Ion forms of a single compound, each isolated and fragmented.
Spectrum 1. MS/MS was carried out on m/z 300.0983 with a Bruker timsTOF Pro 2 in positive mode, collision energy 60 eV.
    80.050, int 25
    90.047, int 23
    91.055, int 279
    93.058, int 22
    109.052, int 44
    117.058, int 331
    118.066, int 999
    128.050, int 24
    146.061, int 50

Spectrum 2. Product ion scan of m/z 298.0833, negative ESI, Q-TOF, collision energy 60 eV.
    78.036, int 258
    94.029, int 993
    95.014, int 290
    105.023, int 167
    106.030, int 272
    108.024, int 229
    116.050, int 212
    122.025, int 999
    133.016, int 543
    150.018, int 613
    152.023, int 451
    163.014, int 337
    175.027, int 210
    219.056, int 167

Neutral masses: 299.0910 from 300.0983 as [M+H]+; 299.0906 from 298.0833 as [M-H]-.
Question: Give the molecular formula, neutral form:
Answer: C15H13N3O4
Question: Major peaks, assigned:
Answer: from the [M+H]+ precursor, 146.061 C9H8NO+; 118.066 C8H8N+; 117.058 C8H7N+; 109.052 C6H7NO+; 91.055 C7H7+
Question: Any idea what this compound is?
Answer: N-(4-hydroxy-3-nitrophenyl)-2-(pyridin-3-yl)cyclopropane-1-carboxamide
Question: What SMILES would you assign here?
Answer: O=C(Nc1ccc(O)c([N+](=O)[O-])c1)C1CC1c1cccnc1
